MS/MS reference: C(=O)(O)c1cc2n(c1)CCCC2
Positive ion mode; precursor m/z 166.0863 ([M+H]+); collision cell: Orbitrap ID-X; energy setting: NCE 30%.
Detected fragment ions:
79.054, 3; 80.049, 37; 94.065, 7; 105.070, 3; 122.096, 100; 148.076, 12; 166.086, 9
